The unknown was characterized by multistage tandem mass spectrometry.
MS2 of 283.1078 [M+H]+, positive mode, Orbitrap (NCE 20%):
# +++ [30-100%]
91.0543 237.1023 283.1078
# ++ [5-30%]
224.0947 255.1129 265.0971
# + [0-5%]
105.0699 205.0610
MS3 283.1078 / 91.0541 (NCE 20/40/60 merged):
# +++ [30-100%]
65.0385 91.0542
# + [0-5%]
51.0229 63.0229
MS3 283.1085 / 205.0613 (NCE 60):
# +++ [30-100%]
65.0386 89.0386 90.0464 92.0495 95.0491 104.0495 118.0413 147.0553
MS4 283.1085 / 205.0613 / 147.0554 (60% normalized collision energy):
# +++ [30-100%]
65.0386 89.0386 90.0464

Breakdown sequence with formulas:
C16H15N2O3+, minus C9H8N2O3 gives C7H7+
C16H15N2O3+, minus C6H6 gives C10H9N2O3+, minus C2H2O2 gives C8H7N2O+
FORMULA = C16H14N2O3
SMILES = O=C(O)COc1nn(Cc2ccccc2)c2ccccc12
NAME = bendazac
